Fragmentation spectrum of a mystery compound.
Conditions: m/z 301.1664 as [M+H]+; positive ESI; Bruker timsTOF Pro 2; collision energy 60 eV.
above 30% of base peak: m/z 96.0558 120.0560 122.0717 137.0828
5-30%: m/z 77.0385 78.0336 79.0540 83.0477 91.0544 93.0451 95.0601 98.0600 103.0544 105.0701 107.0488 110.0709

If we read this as [M+H]+, the neutral should be 301.1664 - 1.0073 = 300.1591 Da.
formula_candidates=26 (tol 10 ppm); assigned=C16H20N4O2; error=+1.7 ppm; rdbe=9
Annotated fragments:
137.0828 C6H9N4+, loss of C10H12O2
122.0717 C6H8N3+, loss of C10H13NO2
120.0560 C6H6N3+, loss of C10H15NO2
105.0701 C8H9+, loss of C8H12N4O2
96.0558 C4H6N3+, loss of C12H15NO2
83.0477 C5H7O+, loss of C11H14N4O
78.0336 C5H4N+, loss of C11H17N3O2
The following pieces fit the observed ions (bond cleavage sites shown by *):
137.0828 *NC1CCc2ncnn2C1
122.0717 *C1CCc2ncnn2C1
120.0560 *C1CCc2ncnn2C1
105.0701 *c1ccc(C)c(C)c1
This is 2-(3,4-dimethylphenoxy)-N-{5H,6H,7H,8H-[1,2,4]triazolo[1,5-a]pyridin-6-yl}acetamide (C16H20N4O2): c1(OCC(=O)NC2CCc3ncnn3C2)ccc(C)c(C)c1
